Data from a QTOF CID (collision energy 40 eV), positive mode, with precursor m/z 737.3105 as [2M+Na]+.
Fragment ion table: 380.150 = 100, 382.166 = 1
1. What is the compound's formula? C18H20FN5O2
2. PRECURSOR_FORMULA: C36H40F2N10NaO4+
3. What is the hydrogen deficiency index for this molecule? 11
